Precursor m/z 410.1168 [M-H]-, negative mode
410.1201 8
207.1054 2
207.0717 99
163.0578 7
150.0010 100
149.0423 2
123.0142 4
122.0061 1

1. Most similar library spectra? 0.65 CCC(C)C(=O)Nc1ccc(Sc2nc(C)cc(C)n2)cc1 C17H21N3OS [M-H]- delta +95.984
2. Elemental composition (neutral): C21H21N3O4S
3. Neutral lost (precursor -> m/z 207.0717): C10H7N2O3
4. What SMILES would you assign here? CCCCC(=O)Nc1ccc(SCc2nnc(-c3ccc4c(c3)OCO4)o2)cc1
5. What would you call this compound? N-[4-({[5-(2H-1,3-BENZODIOXOL-5-YL)-1,3,4-OXADIAZOL-2-YL]METHYL}SULFANYL)PHENYL]PENTANAMIDE
6. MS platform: Orbitrap ID-X
7. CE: stepped or merged NCE 20/30/60
